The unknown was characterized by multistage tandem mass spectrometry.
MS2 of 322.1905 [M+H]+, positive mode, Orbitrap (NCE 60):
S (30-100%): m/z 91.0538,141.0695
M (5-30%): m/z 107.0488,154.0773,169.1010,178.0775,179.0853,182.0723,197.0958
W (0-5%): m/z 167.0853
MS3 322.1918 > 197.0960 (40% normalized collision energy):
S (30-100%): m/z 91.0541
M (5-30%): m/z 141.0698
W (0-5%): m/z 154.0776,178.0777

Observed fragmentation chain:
C20H24N3O+ -(C6H11N3)-> C14H13O+
Which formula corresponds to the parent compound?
C20H23N3O
Structure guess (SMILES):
c1ccc(COc2cccc(CNCCCn3ccnc3)c2)cc1
